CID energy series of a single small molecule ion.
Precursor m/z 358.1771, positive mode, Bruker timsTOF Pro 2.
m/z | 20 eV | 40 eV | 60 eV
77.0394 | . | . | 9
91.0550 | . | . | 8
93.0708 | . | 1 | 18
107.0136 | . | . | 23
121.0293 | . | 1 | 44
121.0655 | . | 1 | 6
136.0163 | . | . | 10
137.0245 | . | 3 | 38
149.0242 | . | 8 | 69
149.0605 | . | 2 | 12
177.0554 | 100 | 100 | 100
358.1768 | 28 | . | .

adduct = [M+H]+
formula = C19H23N3O4
smiles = Cc1nnc(C2CCCN(C(=O)c3ccc4c(c3)OCCCO4)C2C)o1
